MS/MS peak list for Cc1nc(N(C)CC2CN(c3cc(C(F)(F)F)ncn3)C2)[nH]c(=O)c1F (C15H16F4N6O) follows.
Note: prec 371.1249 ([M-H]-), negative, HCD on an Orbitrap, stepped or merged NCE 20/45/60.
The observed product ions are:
41.9979[69];55.0295[78];65.0138[118];95.0606[24];99.0354[26];127.0302[44];129.0259[29];135.0165[23];154.0409[41];156.0565[800];161.0819[47];162.0271[748];162.0850[33];166.0408[115];176.0426[23];182.0720[24];196.0875[440];371.1223[999]
